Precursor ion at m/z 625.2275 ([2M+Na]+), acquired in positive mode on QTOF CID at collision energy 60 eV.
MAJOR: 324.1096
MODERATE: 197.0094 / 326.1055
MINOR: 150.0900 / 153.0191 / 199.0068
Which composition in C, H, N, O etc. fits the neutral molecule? C13H20ClN3O3. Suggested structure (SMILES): n1c(C(=O)NCC(CC)(CC)C(=O)O)c(Cl)c(C)n1C.
